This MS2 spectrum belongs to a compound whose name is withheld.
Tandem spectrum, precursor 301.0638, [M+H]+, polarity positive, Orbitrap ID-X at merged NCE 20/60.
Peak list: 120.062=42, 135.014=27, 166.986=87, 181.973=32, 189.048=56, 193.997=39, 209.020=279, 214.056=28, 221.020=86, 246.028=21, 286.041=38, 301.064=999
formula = C13H14F2N2S2
name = 2-(4,4-difluoropiperidin-1-yl)-4-(methylsulfanyl)-1,3-benzothiazole
smiles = N1(c2nc3c(SC)cccc3s2)CCC(F)(F)CC1
